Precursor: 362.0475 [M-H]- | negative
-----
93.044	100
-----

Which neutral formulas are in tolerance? C17H15Cl2N3O2 (+1.8 ppm), C12H20ClF2NO3S2 (+1.8 ppm), C16H11F6NS (+8.6 ppm); 131 CHNOPSFCl formulas within 10 ppm
Formula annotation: C17H15Cl2N3O2
Precursor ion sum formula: C17H14Cl2N3O2-
Assigned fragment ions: 93.044 C5H5N2-
Putative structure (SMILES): O=C(Nc1ccncc1)C1CCCN1C(=O)c1cc(Cl)ccc1Cl
Which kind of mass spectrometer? Bruker timsTOF Pro 2
CE: 60 eV
Collision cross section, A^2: 194.9
